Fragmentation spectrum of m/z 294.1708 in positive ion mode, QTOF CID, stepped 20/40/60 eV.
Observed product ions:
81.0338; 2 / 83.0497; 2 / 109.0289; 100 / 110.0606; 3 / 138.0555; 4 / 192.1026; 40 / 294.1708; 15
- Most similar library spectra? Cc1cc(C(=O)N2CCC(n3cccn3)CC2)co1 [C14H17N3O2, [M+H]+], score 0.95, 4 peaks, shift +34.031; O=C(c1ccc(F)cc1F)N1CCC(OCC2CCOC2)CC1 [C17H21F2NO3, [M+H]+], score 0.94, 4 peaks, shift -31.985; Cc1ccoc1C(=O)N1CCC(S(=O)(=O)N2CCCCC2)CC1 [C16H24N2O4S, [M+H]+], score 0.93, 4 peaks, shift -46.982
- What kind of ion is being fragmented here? [M+H]+
- Which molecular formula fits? C16H23NO4
- For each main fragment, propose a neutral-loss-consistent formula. 192.1026 C11H14NO2+; 138.0555 C7H8NO2+; 109.0289 C6H5O2+
- Inferred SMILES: Cc1ccoc1C(=O)N1CCC(OCC2CCOC2)CC1
